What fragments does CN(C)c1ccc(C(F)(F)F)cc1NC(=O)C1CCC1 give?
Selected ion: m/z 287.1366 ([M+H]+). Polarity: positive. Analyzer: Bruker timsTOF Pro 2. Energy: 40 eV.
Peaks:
tall [>30%]: 190.0718 [C8H9F3N2+], 201.0638 [C9H8F3N2+], 205.0950 [C9H12F3N2+], 241.0949 [C12H12F3N2+] | medium [5-30%]: 83.0488 [C5H7O+], 187.0489 [C8H6F3N2+], 200.0556 [C9H7F3N2+], 203.0779 [C9H10F3N2+], 239.0789 [C12H10F3N2+] | short [<5%]: 175.0494, 188.0551 [C8H7F3N2+], 188.0710, 189.0651 [C8H8F3N2+], 199.0513, 225.0613
CCS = 164.2
